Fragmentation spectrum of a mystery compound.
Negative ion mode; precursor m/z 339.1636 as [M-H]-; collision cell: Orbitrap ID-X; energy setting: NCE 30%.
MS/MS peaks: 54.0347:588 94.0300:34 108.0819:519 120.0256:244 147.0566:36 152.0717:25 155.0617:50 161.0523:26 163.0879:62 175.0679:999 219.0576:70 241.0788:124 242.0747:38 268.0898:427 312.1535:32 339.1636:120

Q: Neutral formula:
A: C19H21FN4O
Q: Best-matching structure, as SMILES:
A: Cn1nc(-c2ccc(F)cc2)cc1C(=O)NCC#CCN1CCCC1
